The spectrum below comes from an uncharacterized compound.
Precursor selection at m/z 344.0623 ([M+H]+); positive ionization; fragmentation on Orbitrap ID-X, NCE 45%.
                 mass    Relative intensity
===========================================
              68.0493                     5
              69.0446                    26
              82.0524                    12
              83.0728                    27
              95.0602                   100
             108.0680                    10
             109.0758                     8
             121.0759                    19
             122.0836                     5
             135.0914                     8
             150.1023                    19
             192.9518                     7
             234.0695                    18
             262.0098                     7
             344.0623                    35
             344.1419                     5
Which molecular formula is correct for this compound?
C14H15ClFN3O2S
Present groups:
sulfonamide, benzene ring, piperidine, imidazole, aryl fluoride, aryl chloride
Proposed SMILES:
O=S(=O)(c1cc(Cl)ccc1F)N1CCCC(c2ncc[nH]2)C1
